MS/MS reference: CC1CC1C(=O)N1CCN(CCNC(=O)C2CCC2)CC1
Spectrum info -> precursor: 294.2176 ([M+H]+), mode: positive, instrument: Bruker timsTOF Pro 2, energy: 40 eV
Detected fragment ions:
83.0501, 6 [C5H7O+]
98.0607, 51 [C5H8NO+]
113.1083, 8 [C6H13N2+]
126.0921, 100 [C7H12NO+]
Collision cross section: 179.1
